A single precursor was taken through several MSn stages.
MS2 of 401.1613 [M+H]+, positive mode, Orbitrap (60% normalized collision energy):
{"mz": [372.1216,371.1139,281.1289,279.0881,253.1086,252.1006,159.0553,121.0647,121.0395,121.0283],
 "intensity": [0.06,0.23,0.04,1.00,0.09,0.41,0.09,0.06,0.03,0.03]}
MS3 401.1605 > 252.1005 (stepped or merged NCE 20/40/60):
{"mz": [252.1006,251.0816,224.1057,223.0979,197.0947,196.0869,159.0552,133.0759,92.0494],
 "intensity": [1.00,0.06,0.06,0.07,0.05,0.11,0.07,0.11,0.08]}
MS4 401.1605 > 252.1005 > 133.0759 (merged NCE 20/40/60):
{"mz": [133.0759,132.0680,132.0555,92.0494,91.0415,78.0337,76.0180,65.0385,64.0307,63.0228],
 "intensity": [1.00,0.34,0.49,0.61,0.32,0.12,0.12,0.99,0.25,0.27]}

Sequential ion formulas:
C23H21N4O3+ -(C9H9O2)-> C14H12N4O+
- Empirical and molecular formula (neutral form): C23H20N4O3
- Any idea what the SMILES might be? CCOc1ccccc1C(=O)Nc1ccc(-n2c(C)nc3ncccc3c2=O)cc1
